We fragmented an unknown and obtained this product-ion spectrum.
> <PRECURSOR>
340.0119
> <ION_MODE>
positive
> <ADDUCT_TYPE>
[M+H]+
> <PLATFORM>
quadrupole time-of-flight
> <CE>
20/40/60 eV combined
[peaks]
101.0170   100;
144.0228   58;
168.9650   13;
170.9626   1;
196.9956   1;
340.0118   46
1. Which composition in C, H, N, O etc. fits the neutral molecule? C13H14BrN3OS
2. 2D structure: Cc1nnsc1C(=O)NC(C)(C)c1ccccc1Br
3. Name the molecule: N-[2-(2-bromophenyl)propan-2-yl]-4-methyl-1,2,3-thiadiazole-5-carboxamide
